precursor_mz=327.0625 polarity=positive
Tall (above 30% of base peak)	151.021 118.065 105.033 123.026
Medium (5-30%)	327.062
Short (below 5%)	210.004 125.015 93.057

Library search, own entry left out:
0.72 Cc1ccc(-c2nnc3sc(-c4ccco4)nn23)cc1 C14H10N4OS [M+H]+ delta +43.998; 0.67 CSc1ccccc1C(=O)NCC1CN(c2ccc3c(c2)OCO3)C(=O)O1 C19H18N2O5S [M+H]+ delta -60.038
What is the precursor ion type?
[M+H]+
Which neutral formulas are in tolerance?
C10H11F4N4O2P (-1.1 ppm), C17H14N2OS2 (+1.4 ppm), C22H8F2O (+2.8 ppm); 52 CHNOPSFCl formulas within 5 ppm
Give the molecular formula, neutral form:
C17H14N2OS2
Which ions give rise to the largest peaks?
151.021 C8H7OS+; 123.026 C7H7S+; 105.033 C7H5O+
Diagnostic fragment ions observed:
105.033 = benzoyl
Give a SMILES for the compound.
c1(-c2nsc(SCC(=O)c3ccccc3)n2)ccccc1C
MS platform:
Orbitrap ID-X
Energy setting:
NCE 30
